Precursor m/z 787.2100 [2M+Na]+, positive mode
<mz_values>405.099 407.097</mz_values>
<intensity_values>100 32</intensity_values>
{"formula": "C18H20ClFN2O4", "instrument": "Bruker timsTOF Pro 2", "collision_energy": "40 eV", "ccs": "268.1"}
